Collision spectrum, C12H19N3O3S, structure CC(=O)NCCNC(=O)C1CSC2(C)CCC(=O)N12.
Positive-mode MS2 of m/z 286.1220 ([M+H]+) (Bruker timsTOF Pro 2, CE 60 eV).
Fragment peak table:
strong (>30%): 94.0658 [C6H8N+]
medium (5-30%): 130.0328 [C5H8NOS+] 128.0536 [C6H10NS+] 122.0607 [C7H8NO+] 82.0657 [C5H8N+] 111.0269 [C6H7S+] 110.0607 [C6H8NO+] 98.0607 [C5H8NO+] 86.9905 [C3H3OS+] 86.0607 [C4H8NO+] 80.0500 [C5H6N+] 156.0483 [C7H10NOS+]
